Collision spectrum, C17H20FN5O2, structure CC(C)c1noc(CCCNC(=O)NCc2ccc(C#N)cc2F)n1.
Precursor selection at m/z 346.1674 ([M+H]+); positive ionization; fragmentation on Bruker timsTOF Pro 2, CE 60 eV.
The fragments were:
mz[69.034]=139|mz[83.060]=26|mz[86.060]=86|mz[107.030]=230|mz[111.056]=25|mz[134.041]=999
Collision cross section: 186.7
